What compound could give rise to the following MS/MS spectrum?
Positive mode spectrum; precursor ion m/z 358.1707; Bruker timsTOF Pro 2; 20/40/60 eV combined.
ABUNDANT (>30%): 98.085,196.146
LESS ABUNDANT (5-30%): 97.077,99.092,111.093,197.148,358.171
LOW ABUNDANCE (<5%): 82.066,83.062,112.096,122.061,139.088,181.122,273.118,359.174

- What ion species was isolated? [M+H]+
- Which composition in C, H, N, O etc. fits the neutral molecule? C18H23N5OS
- Resolved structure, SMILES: O=C(CN1CCN(Cc2nnc(-c3ccccc3)s2)CC1)NC1CC1
